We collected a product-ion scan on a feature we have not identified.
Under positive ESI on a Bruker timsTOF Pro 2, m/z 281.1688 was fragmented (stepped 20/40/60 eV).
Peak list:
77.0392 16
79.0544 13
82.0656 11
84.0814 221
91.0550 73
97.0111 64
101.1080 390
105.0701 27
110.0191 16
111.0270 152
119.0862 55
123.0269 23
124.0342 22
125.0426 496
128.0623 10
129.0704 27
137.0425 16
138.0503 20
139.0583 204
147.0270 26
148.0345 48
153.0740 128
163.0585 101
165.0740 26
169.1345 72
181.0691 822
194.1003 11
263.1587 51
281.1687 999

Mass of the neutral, [M+H]+ basis: 281.1688 - 1.0073 = 280.1615 Da
16 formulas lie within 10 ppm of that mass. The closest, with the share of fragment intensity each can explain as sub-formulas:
C15H24N2OS +2.1 ppm, 99%
C12H22F2N2O3 +6.0 ppm, 24%
C8H21FN8S +7.6 ppm, 65%
m/z 181.0691 unexplained by C8H21FN8S; explained by C15H24N2OS as C10H13OS+.
Note: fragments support C15H24N2OS best. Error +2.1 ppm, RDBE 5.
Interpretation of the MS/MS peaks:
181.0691 C10H13OS+, loss of C5H12N2
153.0740 C9H13S+, loss of C6H12N2O
139.0583 C8H11S+, loss of C7H14N2O
125.0426 C7H9S+, loss of C8H16N2O
111.0270 C6H7S+, loss of C9H18N2O
101.1080 C5H13N2+, loss of C10H12OS
84.0814 C5H10N+, loss of C10H15NOS
Give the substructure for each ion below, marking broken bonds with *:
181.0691 *C(=O)CCCc1cc(C)sc1C
153.0740 *CCCc1cc(C)sc1C
139.0583 *CCc1cc(C)sc1C
125.0426 *Cc1cc(C)sc1C
Confirmed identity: 1-[3-(aminomethyl)pyrrolidin-1-yl]-4-(2,5-dimethylthiophen-3-yl)butan-1-one, C15H24N2OS, Cc1cc(CCCC(=O)N2CCC(CN)C2)c(C)s1
